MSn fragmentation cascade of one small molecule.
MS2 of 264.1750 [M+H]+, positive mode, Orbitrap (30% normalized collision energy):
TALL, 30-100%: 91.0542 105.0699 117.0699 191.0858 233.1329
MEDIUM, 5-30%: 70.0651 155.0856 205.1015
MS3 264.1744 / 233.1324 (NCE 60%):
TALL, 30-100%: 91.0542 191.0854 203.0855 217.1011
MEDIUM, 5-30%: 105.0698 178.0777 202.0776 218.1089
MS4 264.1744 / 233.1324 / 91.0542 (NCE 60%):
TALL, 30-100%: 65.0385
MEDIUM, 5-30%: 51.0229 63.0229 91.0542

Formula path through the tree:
C19H22N+, minus CH5N gives C18H17+, minus C11H10 gives C7H7+
formula: C19H21N
smiles: CNCCC=C1c2ccccc2CCc2ccccc21
name: nortriptyline
